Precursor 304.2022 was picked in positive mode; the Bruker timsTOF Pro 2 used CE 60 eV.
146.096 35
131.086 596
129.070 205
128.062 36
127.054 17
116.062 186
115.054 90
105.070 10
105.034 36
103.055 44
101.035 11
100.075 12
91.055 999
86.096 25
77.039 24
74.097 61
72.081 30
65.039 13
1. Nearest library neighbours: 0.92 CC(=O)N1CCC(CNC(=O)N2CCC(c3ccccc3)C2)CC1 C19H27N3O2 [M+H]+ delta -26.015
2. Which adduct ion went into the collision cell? [M+H]+
3. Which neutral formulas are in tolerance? C17H25N3O2 (+0.8 ppm), C14H26FN3O3 (-3.0 ppm), C15H30NO3P (-4.6 ppm), C13H21N9 (+9.7 ppm); 10 CHNOPSFCl formulas within 10 ppm
4. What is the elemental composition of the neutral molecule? C17H25N3O2
5. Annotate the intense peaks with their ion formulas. 131.086 C10H11+, 129.070 C10H9+, 91.055 C7H7+
6. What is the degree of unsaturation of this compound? 7
7. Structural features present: amide, urea, benzene ring, pyrrolidine
8. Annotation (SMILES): CCN(CC)C(=O)CNC(=O)N1CCC(c2ccccc2)C1
